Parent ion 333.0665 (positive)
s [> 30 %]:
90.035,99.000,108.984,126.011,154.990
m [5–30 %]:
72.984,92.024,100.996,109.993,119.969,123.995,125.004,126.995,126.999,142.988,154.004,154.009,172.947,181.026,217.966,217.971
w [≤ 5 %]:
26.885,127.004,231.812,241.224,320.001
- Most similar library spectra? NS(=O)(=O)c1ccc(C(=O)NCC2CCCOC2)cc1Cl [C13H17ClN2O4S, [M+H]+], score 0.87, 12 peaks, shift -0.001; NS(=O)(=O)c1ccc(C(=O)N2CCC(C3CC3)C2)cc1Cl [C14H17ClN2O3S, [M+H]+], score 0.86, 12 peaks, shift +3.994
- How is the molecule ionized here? [M+H]+
- Monoisotopic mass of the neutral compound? 332.0598
- Which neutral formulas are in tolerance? C13H17ClN2O4S (-1.6 ppm), C9H13ClN8O2S (+6.5 ppm), C14H15F2O5P (-9.9 ppm); 102 CHNOPSFCl formulas within 10 ppm
- State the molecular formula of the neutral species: C13H17ClN2O4S
- Double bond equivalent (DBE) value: 6
- Putative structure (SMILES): CCC1COCCN1C(=O)c1ccc(S(N)(=O)=O)c(Cl)c1
- Instrument: Bruker timsTOF Pro 2
- Energy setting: 60 eV
- Collision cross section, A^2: 177.4
